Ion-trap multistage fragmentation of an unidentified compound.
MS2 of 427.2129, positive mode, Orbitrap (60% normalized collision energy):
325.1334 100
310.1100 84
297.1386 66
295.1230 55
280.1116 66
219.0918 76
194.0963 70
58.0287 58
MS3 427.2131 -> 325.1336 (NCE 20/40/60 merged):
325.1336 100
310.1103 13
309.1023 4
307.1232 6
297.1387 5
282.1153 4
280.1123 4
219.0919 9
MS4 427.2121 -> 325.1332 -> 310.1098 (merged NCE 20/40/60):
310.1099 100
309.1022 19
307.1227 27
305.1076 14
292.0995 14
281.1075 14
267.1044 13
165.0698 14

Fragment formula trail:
C26H27N4O2+ -(C4H10N2O)-> C22H17N2O+ -(CH3)-> C21H14N2O+
Q: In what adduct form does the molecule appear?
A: [M+H]+
Q: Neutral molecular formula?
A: C26H26N4O2
Q: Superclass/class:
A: Indolecarboxylic acids and derivatives
Q: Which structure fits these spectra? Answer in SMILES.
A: CNC(=O)c1ccc2c(C(=Nc3cccc(CN(C)C)c3)c3ccccc3)c(O)[nH]c2c1
Q: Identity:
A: MEK inhibitor
